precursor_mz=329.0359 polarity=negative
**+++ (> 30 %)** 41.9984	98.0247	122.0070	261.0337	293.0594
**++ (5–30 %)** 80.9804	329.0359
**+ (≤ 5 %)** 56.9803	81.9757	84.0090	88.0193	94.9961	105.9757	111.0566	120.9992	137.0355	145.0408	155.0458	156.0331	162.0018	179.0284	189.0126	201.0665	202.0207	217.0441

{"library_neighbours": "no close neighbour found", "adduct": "[M-H]-", "candidate_formulas": "C13H15ClN2O4S (-2.8 ppm), C12H18ClF2O2PS (+3.0 ppm), C8H12F2N4O6S (-4.2 ppm); 56 CHNOPSFCl formulas within 5 ppm", "formula": "C13H15ClN2O4S", "fragments": "261.0337 C12H9N2O3S-; 98.0247 C4H4NO2-; 41.9984 CNO-", "rdbe": "7", "smiles": "COC(CNC(=O)CN1C(=O)CCC1=O)c1ccc(Cl)s1", "name": "N-[2-(5-chlorothiophen-2-yl)-2-methoxyethyl]-2-(2,5-dioxopyrrolidin-1-yl)acetamide", "instrument": "Orbitrap ID-X, MSn scans merged into one pseudo-MS2", "collision_energy": "stepped or merged NCE 20/30/40/60"}
